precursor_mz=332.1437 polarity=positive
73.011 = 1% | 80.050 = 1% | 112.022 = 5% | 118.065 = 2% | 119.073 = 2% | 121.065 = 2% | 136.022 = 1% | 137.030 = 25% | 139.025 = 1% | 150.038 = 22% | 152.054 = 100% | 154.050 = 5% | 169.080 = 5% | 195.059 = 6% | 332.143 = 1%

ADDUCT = [M+H]+
CANDIDATE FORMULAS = C22H18FNO (-2.5 ppm), C17H21N3O2S (+2.9 ppm), C16H23ClFNO3 (+4.1 ppm), C10H22FN3O8 (-8.1 ppm); 53 CHNOPSFCl formulas within 10 ppm
FORMULA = C17H21N3O2S
FRAGMENTS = 195.059 C9H11N2OS+; 169.080 C8H13N2S+; 152.054 C8H10NS+; 150.038 C8H8NS+; 137.030 C7H7NS+; 112.022 C5H6NS+
GROUPS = phenol, urea, benzene ring, thiazole
SMILES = Cc1csc(C(NC(=O)NCCc2ccc(O)cc2)C2CC2)n1
INSTRUMENT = Bruker timsTOF Pro 2
COLLISION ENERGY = stepped 20/40/60 eV
CCS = 172.4
